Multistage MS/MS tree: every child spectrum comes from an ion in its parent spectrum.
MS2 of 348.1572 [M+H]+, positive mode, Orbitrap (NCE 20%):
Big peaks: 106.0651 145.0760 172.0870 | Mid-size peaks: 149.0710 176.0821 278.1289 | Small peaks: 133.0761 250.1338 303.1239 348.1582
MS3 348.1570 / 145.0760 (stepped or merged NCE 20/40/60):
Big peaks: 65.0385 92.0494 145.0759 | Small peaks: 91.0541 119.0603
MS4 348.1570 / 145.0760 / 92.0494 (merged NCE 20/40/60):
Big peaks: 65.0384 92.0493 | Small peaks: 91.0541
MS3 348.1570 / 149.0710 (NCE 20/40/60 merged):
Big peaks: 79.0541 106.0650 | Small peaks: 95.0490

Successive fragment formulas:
C18H18N7O+, minus C9H9N5O gives C9H9N2+, minus C3H3N gives C6H6N+
Formula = C18H17N7O
Class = Benzenoids > Benzene and substituted derivatives > Phenylacetamides
Smiles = O=C(NCCc1nc2ccccc2[nH]1)C(c1ccccc1)n1cnnn1
